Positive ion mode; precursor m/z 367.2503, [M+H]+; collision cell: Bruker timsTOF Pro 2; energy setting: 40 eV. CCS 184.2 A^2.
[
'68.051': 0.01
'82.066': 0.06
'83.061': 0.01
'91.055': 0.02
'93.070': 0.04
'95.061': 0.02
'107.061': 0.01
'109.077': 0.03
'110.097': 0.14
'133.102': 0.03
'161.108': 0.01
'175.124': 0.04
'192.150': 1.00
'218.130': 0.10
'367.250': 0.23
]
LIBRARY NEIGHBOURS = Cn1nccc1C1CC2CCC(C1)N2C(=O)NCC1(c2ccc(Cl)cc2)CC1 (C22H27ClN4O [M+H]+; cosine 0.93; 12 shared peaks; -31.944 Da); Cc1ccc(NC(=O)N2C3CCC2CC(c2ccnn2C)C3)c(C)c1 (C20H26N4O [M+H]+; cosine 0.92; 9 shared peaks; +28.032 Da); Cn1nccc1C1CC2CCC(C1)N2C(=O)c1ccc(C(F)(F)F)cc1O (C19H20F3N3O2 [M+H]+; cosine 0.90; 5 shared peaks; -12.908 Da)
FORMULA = C22H30N4O
PRECURSOR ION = C22H31N4O+
GROUPS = urea; benzene ring; piperidine; pyrrolidine; pyrazole
SMILES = Cc1ccc(CCNC(=O)N2C3CCC2CC(c2ccnn2C)C3)c(C)c1
